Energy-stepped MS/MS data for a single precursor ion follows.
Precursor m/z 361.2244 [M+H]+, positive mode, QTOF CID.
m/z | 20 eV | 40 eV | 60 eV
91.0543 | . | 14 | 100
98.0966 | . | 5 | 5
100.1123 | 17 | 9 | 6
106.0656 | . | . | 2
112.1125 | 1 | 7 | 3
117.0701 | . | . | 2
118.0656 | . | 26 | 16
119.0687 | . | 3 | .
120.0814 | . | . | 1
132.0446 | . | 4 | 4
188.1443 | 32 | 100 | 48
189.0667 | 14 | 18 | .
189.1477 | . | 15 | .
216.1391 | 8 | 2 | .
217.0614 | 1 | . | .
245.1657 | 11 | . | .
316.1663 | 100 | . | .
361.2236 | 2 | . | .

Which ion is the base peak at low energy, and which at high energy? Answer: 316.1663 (C17H22N3O3+) and 91.0543 (C7H7+), respectively.
{"fragments": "316.1663 C17H22N3O3+, 245.1657 C15H21N2O+, 189.0667 C10H9N2O2+, 188.1443 C13H18N+, 118.0656 C8H8N+, 100.1123 C6H14N+, 91.0543 C7H7+", "formula": "C19H28N4O3", "smiles": "CCNC(=O)NC(=O)CNC(C(=O)N1CCC(C)CC1)c1ccccc1", "name": "3-ethyl-1-(2-{[2-(4-methylpiperidin-1-yl)-2-oxo-1-phenylethyl]amino}acetyl)urea"}
